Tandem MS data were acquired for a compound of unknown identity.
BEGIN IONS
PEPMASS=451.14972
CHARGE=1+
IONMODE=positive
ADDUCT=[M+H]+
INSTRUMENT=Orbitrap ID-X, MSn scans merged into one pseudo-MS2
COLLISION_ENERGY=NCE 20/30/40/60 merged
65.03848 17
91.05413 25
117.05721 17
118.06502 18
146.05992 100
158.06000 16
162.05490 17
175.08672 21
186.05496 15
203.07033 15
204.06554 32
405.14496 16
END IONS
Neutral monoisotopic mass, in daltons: 450.1427
Deduce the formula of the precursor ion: C24H23N2O7+
Peak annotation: 204.06554 C11H10NO3+; 175.08672 C10H11N2O+; 146.05992 C9H8NO+
What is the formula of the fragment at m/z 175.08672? C10H11N2O+
Neutral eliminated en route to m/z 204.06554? C13H13NO4
Composition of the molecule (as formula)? C24H22N2O7
How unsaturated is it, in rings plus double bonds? 15
What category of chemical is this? Organoheterocyclic compounds > Indoles and derivatives > Tryptamines and derivatives
Which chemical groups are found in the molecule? carboxylic acid, amide, phenol, benzene ring, indole
Elucidated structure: Cc1cc(=O)oc2cc(OC(C)C(=O)NC(Cc3c[nH]c4ccc(O)cc34)C(=O)O)ccc12
